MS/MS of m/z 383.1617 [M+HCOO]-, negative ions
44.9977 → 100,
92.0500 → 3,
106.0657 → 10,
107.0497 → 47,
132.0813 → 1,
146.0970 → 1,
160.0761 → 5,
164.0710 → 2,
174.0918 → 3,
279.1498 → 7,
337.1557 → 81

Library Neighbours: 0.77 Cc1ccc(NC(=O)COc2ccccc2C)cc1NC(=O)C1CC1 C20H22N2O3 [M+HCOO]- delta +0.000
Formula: C20H22N2O3
Fragments: 337.1557 C20H21N2O3-; 279.1498 C18H19N2O-; 160.0761 C10H10NO-; 107.0497 C7H7O-; 106.0657 C7H8N-
Smiles: C(=O)(COc1ccccc1C)NCC1CC(=O)N(c2ccccc2)C1
Instrument: Orbitrap ID-X
Collision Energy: NCE 15/20/60 merged
